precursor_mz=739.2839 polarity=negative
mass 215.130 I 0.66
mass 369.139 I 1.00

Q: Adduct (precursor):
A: [2M-H]-
Q: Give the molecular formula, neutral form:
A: C19H22N4O2S
Q: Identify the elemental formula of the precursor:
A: C38H43N8O4S2-
Q: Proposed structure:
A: O=S(=O)(Cc1ccccc1)N1CCN(Cc2nc3ccccc3[nH]2)CC1
Q: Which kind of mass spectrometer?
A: Bruker timsTOF Pro 2
Q: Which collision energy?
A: stepped 20/40/60 eV
Q: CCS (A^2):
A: 257.8
